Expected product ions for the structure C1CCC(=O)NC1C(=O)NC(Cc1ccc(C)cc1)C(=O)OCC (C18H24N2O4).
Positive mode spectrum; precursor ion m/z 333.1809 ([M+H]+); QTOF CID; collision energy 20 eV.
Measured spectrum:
strong (>30%): 134.097 [C9H12N+] 208.134 [C12H18NO2+] 259.145 [C15H19N2O2+]
medium (5-30%): 98.060 [C5H8NO+] 191.107 [C12H15O2+] 287.140 [C16H19N2O3+] 333.181 [C18H25N2O4+]
Collision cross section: 204.4
